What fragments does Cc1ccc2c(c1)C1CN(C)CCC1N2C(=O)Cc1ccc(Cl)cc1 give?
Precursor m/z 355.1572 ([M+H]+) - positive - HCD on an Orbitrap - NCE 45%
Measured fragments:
# m/z  intensidade  atribuição
125.015  100  C7H6Cl+
172.112  69  C12H14N+
160.112  66  C11H14N+
203.154  43  C13H19N2+
70.065  29  C4H8N+
120.081  16  C8H10N+
44.049  15  C2H6N+
144.081  13  C10H10N+
272.083  10  C16H15ClNO+
158.096  8  C11H12N+
58.065  8  C3H8N+
175.123  7  C11H15N2+
